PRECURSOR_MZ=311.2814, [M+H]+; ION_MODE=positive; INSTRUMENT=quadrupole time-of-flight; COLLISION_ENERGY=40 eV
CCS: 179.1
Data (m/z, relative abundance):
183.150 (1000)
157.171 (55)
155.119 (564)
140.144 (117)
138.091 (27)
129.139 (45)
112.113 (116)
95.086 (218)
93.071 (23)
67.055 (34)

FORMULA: C17H34N4O
GROUPS: tertiary amine; urea
SMILES: C1CCCC1(CNC(=O)NC1CCC(N(C)C)C1)CN(C)C
NAME: 1-[3-(dimethylamino)cyclopentyl]-3-({1-[(dimethylamino)methyl]cyclopentyl}methyl)urea
